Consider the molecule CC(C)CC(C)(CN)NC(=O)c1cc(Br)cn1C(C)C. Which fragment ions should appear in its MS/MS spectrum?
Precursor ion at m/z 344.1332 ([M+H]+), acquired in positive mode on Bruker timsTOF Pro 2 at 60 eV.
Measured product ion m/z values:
92.9342:7 94.0668:2 97.1017:4 114.1294:2 116.9345:8 143.9453:59 145.9607:6 170.9559:3 171.9402:100 213.9880:4
Ion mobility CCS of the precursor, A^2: 183.0
